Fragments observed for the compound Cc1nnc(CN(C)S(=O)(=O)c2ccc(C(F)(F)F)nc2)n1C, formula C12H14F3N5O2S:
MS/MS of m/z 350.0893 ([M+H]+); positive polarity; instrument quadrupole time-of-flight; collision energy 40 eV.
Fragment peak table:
98.072  0.11 <C4H8N3+>
110.072  1.00 <C5H8N3+>
111.079  0.78
125.083  0.29 <C5H9N4+>
139.098  0.10
146.022  0.25 <C6H3F3N+>
253.026  0.05 <C8H8F3N2O2S+>
307.047  0.04
CCS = 176.1
